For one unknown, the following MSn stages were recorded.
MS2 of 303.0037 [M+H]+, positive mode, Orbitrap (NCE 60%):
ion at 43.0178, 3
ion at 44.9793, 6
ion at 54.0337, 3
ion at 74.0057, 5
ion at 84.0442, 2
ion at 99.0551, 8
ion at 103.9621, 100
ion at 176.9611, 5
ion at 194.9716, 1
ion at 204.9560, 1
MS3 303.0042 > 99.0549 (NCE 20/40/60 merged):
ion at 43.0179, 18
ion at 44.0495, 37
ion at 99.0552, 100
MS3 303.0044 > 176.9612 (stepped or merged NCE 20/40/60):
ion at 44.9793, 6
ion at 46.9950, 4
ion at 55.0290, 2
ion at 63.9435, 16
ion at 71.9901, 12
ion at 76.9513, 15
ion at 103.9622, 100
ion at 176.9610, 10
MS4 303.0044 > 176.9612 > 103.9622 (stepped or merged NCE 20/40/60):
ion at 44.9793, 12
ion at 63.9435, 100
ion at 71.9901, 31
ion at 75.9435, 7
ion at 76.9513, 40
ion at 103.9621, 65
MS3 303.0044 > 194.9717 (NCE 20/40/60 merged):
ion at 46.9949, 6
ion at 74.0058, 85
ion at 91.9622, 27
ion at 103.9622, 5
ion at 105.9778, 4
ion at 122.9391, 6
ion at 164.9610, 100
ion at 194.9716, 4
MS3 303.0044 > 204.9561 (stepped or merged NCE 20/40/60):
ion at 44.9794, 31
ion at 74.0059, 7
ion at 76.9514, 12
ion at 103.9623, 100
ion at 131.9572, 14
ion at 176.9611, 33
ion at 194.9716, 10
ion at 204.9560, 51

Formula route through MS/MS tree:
C9H11N4O2S3+ -(C5H4N2OS3)-> C4H7N2O+
C9H11N4O2S3+ -(C5H6N2O2)-> C4H5N2S3+
C9H11N4O2S3+ -(C4H6N2O)-> C5H5N2OS3+
What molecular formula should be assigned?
C9H10N4O2S3
Structure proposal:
CSc1nsc(SCC(=O)Nc2cc(C)on2)n1
